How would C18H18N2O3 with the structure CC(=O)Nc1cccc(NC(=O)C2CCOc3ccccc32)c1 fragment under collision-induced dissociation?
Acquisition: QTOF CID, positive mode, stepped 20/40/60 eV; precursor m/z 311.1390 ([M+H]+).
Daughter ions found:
over 30%:
105.070 [C8H9+],133.065 [C9H9O+],151.087 [C8H11N2O+]
5 to 30%:
77.038 [C6H5+],79.054 [C6H7+],92.050 [C6H6N+],103.055 [C8H7+],109.076 [C6H9N2+],311.139 [C18H19N2O3+]
up to 5%:
110.060,269.129 [C16H17N2O2+],293.129 [C18H17N2O2+]
